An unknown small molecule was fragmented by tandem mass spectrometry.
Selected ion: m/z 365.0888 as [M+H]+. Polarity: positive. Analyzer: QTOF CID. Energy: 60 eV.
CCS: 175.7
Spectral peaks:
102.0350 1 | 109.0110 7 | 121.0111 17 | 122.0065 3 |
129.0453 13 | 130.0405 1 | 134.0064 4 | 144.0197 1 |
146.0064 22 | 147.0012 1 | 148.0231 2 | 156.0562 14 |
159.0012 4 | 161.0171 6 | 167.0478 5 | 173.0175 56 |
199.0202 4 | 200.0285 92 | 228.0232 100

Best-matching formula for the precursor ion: C16H15F2N4O2S+. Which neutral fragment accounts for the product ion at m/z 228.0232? C5H9F2NO. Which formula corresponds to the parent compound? C16H14F2N4O2S. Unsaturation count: 11. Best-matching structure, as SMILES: c12nccc(-c3cccs3)n1ncc2C(=O)N1CCOC(C(F)F)C1.
